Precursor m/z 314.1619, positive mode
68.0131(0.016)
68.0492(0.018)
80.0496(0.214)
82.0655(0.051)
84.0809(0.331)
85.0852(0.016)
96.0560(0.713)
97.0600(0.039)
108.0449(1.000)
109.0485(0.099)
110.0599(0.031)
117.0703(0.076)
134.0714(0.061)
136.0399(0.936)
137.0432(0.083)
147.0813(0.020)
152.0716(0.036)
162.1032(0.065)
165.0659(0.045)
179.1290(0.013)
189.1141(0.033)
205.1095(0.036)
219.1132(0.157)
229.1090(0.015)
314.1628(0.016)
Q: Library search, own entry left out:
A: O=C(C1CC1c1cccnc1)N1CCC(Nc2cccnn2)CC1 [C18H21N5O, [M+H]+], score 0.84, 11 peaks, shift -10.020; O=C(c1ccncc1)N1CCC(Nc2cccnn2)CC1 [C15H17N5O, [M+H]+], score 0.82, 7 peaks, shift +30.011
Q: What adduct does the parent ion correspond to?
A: [M+H]+
Q: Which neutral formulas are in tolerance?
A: C16H19N5O2 (+2.4 ppm), C11H25FN3O4P (-6.5 ppm), C15H23NO6 (+6.7 ppm); 28 CHNOPSFCl formulas within 10 ppm
Q: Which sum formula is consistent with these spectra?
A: C16H19N5O2
Q: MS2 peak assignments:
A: 219.1132 C12H15N2O2+; 162.1032 C9H12N3+; 136.0399 C7H6NO2+; 134.0714 C7H8N3+; 108.0449 C6H6NO+; 96.0560 C4H6N3+; 84.0809 C5H10N+; 80.0496 C5H6N+
Q: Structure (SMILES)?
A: O=C(c1cc(C2CC2)no1)N1CCC(Nc2cccnn2)CC1
Q: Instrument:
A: Bruker timsTOF Pro 2
Q: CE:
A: 40 eV
Q: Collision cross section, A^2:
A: 174.4
